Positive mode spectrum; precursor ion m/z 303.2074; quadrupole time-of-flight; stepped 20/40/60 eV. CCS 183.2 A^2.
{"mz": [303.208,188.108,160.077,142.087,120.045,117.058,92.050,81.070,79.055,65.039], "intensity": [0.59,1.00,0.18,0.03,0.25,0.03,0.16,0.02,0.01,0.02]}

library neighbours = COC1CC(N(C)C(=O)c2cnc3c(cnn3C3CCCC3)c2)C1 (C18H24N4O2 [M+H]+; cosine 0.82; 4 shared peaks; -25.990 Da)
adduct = [M+H]+
neutral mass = 302.1994
formula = C18H26N2O2
fragments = 188.108 C12H14NO+, 160.077 C10H10NO+, 120.045 C7H6NO+, 117.058 C8H7N+, 92.050 C6H6N+
smiles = O=C(c1ccc(NCC2CCC2)cc1)N1CCC(CO)CC1
